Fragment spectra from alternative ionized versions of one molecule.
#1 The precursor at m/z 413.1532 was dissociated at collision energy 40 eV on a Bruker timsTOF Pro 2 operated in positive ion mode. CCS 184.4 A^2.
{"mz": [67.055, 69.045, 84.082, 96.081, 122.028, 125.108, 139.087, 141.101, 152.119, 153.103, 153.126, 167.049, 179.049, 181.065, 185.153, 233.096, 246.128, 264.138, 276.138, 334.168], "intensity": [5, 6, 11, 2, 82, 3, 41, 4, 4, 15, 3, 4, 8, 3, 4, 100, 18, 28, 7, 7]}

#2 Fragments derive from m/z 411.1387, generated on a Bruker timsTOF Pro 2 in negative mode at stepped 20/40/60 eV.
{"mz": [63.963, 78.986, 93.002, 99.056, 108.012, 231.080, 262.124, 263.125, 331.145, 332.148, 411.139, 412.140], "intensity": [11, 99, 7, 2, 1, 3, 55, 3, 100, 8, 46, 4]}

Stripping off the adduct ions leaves 412.1459 from 413.1532 as [M+H]+, 412.1460 from 411.1387 as [M-H]-.
Q: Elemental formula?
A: C14H28N4O6S2
Q: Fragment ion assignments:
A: from the [M+H]+ precursor, 264.138 C10H22N3O3S+, 246.128 C10H20N3O2S+, 233.096 C9H17N2O3S+, 139.087 C7H11N2O+, 122.028 C3H8NO2S+
Q: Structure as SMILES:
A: CCS(=O)(=O)NCC(=O)N1CCCC1CN(C)C(=O)CN(C)S(C)(=O)=O
